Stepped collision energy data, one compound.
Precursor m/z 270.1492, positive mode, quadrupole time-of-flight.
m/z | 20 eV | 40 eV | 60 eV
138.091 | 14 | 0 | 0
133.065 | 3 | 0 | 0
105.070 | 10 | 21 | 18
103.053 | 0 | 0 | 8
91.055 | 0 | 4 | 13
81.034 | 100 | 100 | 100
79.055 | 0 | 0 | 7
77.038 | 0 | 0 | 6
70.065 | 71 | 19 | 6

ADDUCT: [M+H]+
FRAGMENTS: 138.091 C8H12NO+; 105.070 C8H9+; 91.055 C7H7+; 81.034 C5H5O+; 70.065 C4H8N+
FORMULA: C17H19NO2
SMILES: O=C(CCc1ccccc1)N(Cc1ccco1)C1CC1
